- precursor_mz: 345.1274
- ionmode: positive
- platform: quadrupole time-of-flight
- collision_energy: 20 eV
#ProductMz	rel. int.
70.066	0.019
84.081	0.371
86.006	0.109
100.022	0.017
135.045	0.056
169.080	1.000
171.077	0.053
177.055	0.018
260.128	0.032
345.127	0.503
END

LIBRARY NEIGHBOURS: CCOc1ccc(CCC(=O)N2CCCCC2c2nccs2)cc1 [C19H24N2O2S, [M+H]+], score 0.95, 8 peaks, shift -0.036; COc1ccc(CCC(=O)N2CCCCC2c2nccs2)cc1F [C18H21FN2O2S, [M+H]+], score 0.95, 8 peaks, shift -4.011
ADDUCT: [M+H]+
NEUTRAL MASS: 344.1195
FORMULA: C18H20N2O3S
PRECURSOR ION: C18H21N2O3S+
FRAGMENTS: 169.080 C8H13N2S+; 86.006 C3H4NS+; 84.081 C5H10N+
DIAGNOSTIC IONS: 135.045 = methylenedioxybenzyl or methoxybenzoyl, 84.081 = tetrahydropyridinium (piperidine type)
SMILES: O=C(CCc1ccc2c(c1)OCO2)N1CCCCC1c1nccs1
NAME: 3-(1,3-dioxaindan-5-yl)-1-[2-(1,3-thiazol-2-yl)piperidin-1-yl]propan-1-one
